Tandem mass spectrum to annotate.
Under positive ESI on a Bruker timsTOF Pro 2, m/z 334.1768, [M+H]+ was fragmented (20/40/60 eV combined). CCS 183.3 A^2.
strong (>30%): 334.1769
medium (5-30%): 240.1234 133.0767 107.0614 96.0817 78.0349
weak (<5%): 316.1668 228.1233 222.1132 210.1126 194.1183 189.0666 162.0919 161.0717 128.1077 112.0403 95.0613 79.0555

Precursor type [M+H]+; M(neutral) = 334.1768 - 1.0073 = 333.1695 Da.
Only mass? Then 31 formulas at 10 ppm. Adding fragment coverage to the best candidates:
C17H23N3O4 +2.0 ppm, 94%
C11H24N7O3P +5.1 ppm, 92%
C10H20FN9O3 +6.6 ppm, 93%
Result: C17H23N3O4 (+2.0 ppm, RDBE 8). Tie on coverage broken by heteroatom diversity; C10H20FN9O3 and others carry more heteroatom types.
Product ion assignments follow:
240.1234 C12H18NO4+, loss of C5H6N2
222.1132 C12H16NO3+, loss of C5H8N2O
161.0717 C9H9N2O+, loss of C8H15NO3
133.0767 C8H9N2+, loss of C9H15NO4
107.0614 C6H7N2+, loss of C11H17NO4
96.0817 C6H10N+, loss of C11H14N2O4
78.0349 C5H4N+, loss of C12H20N2O4
Hit: 4-[4-hydroxy-4-(methoxymethyl)piperidine-1-carbonyl]-1-(pyridin-2-yl)pyrrolidin-2-one, C17H23N3O4, COCC1(O)CCN(C(=O)C2CC(=O)N(c3ccccn3)C2)CC1
